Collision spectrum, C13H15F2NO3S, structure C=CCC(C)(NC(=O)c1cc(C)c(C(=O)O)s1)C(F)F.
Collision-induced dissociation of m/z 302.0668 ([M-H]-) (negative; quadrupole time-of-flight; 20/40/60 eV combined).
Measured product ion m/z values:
W [≤ 5 %]: 140.018 [C6H6NOS-] 238.069 | M [5–30 %]: 70.995 122.006 | S [> 30 %]: 258.077 [C12H14F2NOS-]
